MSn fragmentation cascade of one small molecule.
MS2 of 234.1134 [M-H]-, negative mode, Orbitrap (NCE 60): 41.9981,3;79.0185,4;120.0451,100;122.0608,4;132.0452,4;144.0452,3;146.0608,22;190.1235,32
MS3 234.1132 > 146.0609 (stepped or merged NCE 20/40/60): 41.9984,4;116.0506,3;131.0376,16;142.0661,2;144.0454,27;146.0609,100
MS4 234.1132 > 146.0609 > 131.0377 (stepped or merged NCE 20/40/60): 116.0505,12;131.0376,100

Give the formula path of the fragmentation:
C13H16NO3- -(C4H8O2)-> C9H8NO- -(CH3)-> C8H5NO-
Formula: C13H17NO3
Smiles: CC(C)C1CCc2[nH]c(=O)c(C(=O)O)cc2C1
